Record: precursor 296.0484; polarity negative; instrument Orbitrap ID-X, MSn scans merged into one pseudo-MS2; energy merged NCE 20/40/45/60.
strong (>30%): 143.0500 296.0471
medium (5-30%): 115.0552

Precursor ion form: [M-H]-. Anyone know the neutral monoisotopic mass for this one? 297.0557. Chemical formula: C17H12ClNO2. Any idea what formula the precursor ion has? C17H11ClNO2-. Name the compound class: Benzenoids > Naphthalenes > Naphthalenecarboxylic acids and derivatives. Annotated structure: O=C(Nc1ccc(Cl)cc1)c1cc2ccccc2cc1O.
